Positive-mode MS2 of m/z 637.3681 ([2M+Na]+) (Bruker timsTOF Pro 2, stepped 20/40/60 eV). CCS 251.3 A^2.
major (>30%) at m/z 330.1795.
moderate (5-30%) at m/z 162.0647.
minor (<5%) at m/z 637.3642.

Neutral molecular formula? C16H25N3O3. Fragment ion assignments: 330.1795 C16H25N3NaO3+; 162.0647 C6H9N3NaO+. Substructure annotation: ester; amide; pyrazole. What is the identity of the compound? ethyl 2-[1-(N-methyl-3-methyl-1H-pyrazole-5-amido)cyclohexyl]acetate. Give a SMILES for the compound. CCOC(=O)CC1(N(C)C(=O)c2cc(C)n[nH]2)CCCCC1.
